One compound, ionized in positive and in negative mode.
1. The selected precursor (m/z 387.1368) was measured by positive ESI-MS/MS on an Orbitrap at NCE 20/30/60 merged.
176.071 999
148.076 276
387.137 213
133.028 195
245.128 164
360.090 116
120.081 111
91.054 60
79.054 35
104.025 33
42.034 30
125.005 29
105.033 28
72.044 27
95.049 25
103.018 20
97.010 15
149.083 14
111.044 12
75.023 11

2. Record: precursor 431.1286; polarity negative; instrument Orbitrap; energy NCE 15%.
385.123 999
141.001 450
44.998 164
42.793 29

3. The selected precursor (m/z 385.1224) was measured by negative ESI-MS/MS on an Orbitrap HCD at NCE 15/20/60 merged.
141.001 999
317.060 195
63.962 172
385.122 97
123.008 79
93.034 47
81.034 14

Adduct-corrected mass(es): 386.1295 from 387.1368 as [M+H]+, 386.1304 from 431.1286 as [M+HCOO]-, 386.1297 from 385.1224 as [M-H]-.
Q: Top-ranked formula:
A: C20H22N2O4S
Q: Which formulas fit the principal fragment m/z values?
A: from the [M-H]- precursor, 141.001 C6H5O2S-, 63.962 O2S-
Q: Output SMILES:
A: CN(C)C(=O)c1cccc(C(=O)NC2CC(S(=O)(=O)c3ccccc3)C2)c1
